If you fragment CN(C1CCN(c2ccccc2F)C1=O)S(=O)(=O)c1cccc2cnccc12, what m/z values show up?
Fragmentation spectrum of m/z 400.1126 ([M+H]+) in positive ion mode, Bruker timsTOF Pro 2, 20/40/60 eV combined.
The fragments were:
(400.1129 m/z, 100)
(249.0699 m/z, 6)
(207.0934 m/z, 7)
(194.0276 m/z, 6)
(179.0745 m/z, 12)
(178.0670 m/z, 7)
(146.0607 m/z, 18)
(145.0526 m/z, 3)
(137.0639 m/z, 3)
(129.0577 m/z, 73)
(128.0501 m/z, 16)
(124.0562 m/z, 11)
Collision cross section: 190.6
